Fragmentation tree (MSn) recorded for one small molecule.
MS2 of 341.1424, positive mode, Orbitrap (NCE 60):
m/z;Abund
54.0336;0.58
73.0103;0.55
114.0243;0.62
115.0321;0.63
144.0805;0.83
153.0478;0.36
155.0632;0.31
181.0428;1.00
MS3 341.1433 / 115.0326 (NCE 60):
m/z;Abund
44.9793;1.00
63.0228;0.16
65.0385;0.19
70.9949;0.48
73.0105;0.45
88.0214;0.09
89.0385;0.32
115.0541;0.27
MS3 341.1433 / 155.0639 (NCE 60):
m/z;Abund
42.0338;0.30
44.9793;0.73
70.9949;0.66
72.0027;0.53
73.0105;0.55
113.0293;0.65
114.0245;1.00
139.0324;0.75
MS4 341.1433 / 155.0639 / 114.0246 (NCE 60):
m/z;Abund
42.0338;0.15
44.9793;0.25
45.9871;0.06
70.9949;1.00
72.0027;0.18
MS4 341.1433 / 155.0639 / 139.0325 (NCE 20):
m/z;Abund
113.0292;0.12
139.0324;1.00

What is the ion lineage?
C18H21N4OS+, minus C14H14N2O gives C4H7N2S+
C18H21N4OS+, minus C11H10N2O gives C7H11N2S+, minus C3H5 gives C4H6N2S+
C18H21N4OS+, minus C11H10N2O gives C7H11N2S+, minus CH4 gives C6H7N2S+
Which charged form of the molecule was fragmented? [M+H]+. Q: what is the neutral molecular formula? C18H20N4OS. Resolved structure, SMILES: Cc1nc(NC2CC2)sc1C(=O)NCCc1c[nH]c2ccccc12.
